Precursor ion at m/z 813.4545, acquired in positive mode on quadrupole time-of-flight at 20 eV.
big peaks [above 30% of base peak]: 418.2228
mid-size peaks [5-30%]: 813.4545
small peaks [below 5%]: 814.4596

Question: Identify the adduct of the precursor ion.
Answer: [2M+Na]+
Question: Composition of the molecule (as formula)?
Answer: C22H29N5O2
